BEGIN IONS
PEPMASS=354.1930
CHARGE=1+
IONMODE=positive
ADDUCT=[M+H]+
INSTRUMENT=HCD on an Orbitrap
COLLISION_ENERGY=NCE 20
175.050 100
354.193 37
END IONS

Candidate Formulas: C14H26F3N5S (-1.1 ppm), C19H23N5O2 (+1.6 ppm), C11H27N7O4S (+3.4 ppm), C14H24ClN9 (+4.0 ppm); 17 CHNOPSFCl formulas within 5 ppm
Formula: C19H23N5O2
Fragments: 175.050 C9H7N2O2+
Rdbe: 11
Smiles: CCn1cc(C2CCN(C(=O)c3ccc4[nH]c(=O)n(C)c4c3)CC2)cn1
